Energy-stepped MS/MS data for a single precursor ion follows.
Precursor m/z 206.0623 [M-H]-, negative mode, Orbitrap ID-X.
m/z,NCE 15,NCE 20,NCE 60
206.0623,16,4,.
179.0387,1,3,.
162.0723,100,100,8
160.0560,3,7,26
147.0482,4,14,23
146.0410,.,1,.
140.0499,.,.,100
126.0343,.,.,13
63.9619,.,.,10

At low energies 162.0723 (C10H9FN-) dominates the spectrum; 140.0499 (C10H6N-) does so at high energies.
Major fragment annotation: 162.0723 C10H9FN-, 160.0560 C10H7FN-, 147.0482 C9H6FN-, 140.0499 C10H6N-, 126.0343 C9H4N-. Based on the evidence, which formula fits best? C11H10FNO2. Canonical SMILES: Cc1[nH]c2ccc(F)cc2c1CC(=O)O.
